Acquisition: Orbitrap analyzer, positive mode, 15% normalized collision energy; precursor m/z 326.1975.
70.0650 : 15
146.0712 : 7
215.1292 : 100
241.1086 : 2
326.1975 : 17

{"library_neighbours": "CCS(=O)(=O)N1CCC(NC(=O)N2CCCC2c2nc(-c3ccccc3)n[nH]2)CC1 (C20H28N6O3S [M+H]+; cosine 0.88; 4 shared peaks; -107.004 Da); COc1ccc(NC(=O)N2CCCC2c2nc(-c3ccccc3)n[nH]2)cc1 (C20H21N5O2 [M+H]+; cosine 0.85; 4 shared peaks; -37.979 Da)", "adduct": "[M+H]+", "candidate_formulas": "C18H23N5O (-0.1 ppm), C10H25ClFN9 (-1.0 ppm), C15H32FNOS2 (-2.2 ppm), C13H23F4N5 (+3.9 ppm), C17H27NO5 (+4.0 ppm); 10 CHNOPSFCl formulas within 5 ppm", "formula": "C18H23N5O", "smiles": "O=C(NC1CCCC1)N1CCCC1c1nc(-c2ccccc2)n[nH]1"}
